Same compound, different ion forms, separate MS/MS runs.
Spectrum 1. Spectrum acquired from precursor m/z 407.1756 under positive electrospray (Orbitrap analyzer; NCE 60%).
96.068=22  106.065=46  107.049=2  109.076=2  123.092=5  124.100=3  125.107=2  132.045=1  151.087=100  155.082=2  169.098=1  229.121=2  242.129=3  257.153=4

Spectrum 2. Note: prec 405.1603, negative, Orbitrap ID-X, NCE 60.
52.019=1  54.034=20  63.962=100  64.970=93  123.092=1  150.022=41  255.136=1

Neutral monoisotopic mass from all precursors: 406.1683 from 407.1756 as [M+H]+; 406.1676 from 405.1603 as [M-H]-.
Q: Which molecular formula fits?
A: C19H26N4O4S
Q: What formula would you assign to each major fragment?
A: from the [M+H]+ precursor, 151.087 C8H11N2O+; 124.100 C7H12N2+; 123.092 C7H11N2+; 106.065 C7H8N+; 96.068 C5H8N2+
Q: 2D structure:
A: CCCc1cc(C(=O)Nc2ccc(CS(=O)(=O)N3CCOCC3)cc2)n(C)n1
